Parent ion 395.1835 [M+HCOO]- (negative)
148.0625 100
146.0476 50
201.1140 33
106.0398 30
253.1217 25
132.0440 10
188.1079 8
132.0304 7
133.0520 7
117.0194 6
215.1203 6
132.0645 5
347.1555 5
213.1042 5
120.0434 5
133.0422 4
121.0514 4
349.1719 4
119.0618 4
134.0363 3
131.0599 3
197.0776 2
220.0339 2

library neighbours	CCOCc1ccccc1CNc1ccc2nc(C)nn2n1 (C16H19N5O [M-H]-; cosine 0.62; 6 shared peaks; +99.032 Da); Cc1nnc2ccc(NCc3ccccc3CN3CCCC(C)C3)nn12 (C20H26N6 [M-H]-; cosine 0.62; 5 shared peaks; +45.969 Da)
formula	C19H22N6O
groups	amide, benzene ring, pyrazole, pyrimidine
smiles	c1(NC(=O)C2CCCC2)cccc(CNc2ncnc3nn(C)cc23)c1
name	N-{3-[({2-methyl-2H-pyrazolo[3,4-d]pyrimidin-4-yl}amino)methyl]phenyl}cyclopentanecarboxamide
instrument	Bruker timsTOF Pro 2
collision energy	60 eV
ccs	271.7
